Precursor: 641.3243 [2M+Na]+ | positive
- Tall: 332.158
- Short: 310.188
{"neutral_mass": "309.1689", "formula": "C15H23N3O4", "fragments": "332.158 C15H23N3NaO4+", "instrument": "Bruker timsTOF Pro 2", "collision_energy": "20/40/60 eV combined", "ccs": "245.6"}
